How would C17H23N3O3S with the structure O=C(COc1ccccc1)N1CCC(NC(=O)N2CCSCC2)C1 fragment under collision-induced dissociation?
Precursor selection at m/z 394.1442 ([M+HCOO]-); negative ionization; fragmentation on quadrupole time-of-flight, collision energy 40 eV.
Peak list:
92.0520, 2.3 / 102.0388, 100.0 / 133.0287, 6.9 / 150.0556, 5.9 / 230.1298, 3.5 / 231.1331, 3.9 / 245.0936, 4.6 / 288.1454, 3.2
CCS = 196.6
